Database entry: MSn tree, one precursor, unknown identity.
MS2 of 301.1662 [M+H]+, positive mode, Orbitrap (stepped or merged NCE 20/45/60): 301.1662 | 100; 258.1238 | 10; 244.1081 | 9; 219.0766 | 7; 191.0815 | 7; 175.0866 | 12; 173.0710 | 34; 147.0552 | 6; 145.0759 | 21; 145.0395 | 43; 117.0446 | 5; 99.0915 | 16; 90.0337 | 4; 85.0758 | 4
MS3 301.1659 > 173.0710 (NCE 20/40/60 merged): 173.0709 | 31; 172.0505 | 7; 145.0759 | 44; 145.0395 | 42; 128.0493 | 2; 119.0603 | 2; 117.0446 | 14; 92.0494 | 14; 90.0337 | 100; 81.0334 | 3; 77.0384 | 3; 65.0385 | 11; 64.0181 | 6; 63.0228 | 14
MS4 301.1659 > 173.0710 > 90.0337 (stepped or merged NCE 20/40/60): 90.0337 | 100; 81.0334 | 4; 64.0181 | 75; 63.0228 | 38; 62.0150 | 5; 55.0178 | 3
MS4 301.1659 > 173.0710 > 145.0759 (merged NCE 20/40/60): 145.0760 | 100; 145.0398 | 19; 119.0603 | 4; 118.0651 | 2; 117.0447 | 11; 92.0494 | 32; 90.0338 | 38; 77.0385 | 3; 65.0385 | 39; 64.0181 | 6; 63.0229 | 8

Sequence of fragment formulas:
C16H21N4O2+ -(C6H12N2O)-> C10H9N2O+ -(CO)-> C9H9N2+
{"formula": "C16H20N4O2", "name": "1-ETHYL-3-(4-METHYLPIPERAZINE-1-CARBONYL)-1,2-DIHYDROQUINOXALIN-2-ONE", "smiles": "N1(C)CCN(C(=O)c2nc3ccccc3n(CC)c2=O)CC1"}
